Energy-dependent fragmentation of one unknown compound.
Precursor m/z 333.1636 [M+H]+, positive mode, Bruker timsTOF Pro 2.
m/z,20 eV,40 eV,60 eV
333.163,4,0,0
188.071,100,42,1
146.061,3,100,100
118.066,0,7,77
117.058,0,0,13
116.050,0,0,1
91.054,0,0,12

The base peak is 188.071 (C11H10NO2+) when the collision energy is low and 146.061 (C9H8NO+) when it is high.
Question: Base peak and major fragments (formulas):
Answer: 188.071 C11H10NO2+; 146.061 C9H8NO+; 118.066 C8H8N+; 117.058 C8H7N+; 91.054 C7H7+
Question: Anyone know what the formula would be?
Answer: C18H24N2O2S
Question: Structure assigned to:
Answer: 1-acetyl-N-[2-(ethylsulfanyl)cyclopentyl]-2,3-dihydro-1H-indole-5-carboxamide
Question: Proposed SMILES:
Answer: CCSC1CCCC1NC(=O)c1ccc2c(c1)CCN2C(C)=O
